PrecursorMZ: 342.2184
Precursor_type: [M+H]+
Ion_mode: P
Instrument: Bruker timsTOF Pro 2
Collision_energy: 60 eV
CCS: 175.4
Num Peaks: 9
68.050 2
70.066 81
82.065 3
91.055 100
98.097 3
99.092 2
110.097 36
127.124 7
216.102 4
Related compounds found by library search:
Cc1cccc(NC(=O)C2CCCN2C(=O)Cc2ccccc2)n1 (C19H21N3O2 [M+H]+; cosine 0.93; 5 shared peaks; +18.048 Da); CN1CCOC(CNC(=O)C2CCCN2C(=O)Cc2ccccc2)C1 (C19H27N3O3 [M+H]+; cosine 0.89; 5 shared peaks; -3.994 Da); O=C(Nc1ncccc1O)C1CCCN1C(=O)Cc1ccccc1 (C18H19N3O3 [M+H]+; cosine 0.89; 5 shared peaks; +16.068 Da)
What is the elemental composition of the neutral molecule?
C20H27N3O2
Structure, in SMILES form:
C12(CCCN1)CCN(C(=O)C1CCCN1C(=O)Cc1ccccc1)C2
Putative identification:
1-(2-{1,7-diazaspiro[4.4]nonane-7-carbonyl}pyrrolidin-1-yl)-2-phenylethan-1-one
